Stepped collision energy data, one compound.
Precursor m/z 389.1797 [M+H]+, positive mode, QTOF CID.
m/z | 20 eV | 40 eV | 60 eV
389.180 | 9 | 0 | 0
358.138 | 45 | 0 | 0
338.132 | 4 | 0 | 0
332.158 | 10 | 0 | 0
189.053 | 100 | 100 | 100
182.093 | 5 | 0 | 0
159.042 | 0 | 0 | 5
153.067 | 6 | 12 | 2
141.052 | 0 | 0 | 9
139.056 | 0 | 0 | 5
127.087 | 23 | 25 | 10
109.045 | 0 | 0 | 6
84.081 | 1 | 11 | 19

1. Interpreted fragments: 358.138 C16H19F3N3O3+; 332.158 C15H21F3N3O2+; 189.053 C9H8F3O+; 127.087 C6H11N2O+; 84.081 C5H10N+
2. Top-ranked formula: C17H23F3N4O3
3. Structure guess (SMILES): CNC(=O)NC1CCN(C(=O)NCc2ccc(OC)cc2C(F)(F)F)CC1
